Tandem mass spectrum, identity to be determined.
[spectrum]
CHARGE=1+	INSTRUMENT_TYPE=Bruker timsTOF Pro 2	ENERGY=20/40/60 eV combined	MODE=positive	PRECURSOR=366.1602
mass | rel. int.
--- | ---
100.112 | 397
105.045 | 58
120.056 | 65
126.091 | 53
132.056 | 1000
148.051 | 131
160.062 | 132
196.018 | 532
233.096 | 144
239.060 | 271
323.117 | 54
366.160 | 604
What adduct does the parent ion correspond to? [M+H]+. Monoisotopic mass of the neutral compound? 365.1522. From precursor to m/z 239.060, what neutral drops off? C7H13NO. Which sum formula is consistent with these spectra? C16H23N5O3S. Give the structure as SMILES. CC(NS(=O)(=O)c1cnc2c(cnn2C)c1)C(=O)N1CCCCC1C.
